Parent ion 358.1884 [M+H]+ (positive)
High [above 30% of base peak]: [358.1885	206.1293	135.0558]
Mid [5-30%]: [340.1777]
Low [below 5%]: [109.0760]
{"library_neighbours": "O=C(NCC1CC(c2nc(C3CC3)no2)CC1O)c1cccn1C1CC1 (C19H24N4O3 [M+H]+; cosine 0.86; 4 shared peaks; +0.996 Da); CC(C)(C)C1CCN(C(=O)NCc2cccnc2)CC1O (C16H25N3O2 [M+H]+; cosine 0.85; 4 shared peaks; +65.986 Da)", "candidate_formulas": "C12H29Cl2N7O (+0.2 ppm), C18H23N5O3 (+2.9 ppm), C13H32ClN5S2 (+6.6 ppm); 45 CHNOPSFCl formulas within 10 ppm", "formula": "C18H23N5O3", "precursor_ion": "C18H24N5O3+", "neutral_losses": "H2O (water) to 340.1777", "groups": "amide, alcohol, piperidine, pyrazole", "smiles": "O=C(c1cnn2c1CCC2)N1CCCC(O)(Cc2nc(C3CC3)no2)C1", "instrument": "Bruker timsTOF Pro 2", "collision_energy": "20 eV", "ccs": "185.1"}
